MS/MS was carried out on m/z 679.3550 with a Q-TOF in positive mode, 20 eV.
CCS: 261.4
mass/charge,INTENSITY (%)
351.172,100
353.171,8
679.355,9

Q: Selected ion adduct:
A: [2M+Na]+
Q: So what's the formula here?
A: C16H28N2O3S
